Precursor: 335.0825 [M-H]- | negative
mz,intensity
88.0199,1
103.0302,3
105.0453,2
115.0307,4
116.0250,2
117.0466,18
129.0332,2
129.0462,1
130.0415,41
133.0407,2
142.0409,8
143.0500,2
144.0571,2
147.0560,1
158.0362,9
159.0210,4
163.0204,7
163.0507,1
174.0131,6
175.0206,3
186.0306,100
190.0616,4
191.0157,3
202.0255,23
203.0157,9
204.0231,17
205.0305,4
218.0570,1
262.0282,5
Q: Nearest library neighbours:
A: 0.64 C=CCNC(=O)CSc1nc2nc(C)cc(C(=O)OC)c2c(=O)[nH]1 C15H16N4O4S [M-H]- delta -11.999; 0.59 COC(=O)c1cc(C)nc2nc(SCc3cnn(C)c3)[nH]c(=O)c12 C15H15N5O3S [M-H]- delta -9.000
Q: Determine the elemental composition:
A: C14H16N4O4S
Q: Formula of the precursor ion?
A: C14H15N4O4S-
Q: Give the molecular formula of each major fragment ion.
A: 262.0282 C11H8N3O3S-; 204.0231 C9H6N3OS-; 202.0255 C9H4N3O3-; 186.0306 C9H4N3O2-; 174.0131 C8H4N3S-; 158.0362 C8H4N3O-; 142.0409 C8H4N3-; 130.0415 C7H4N3-
Q: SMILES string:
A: COC(=O)c1cc(C)nc2nc(SCC(=O)N(C)C)[nH]c(=O)c12
Q: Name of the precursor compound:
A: methyl 2-{[(dimethylcarbamoyl)methyl]sulfanyl}-7-methyl-4-oxo-3H,4H-pyrido[2,3-d]pyrimidine-5-carboxylate
Q: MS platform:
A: Bruker timsTOF Pro 2
Q: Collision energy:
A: 60 eV
Q: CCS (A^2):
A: 180.7
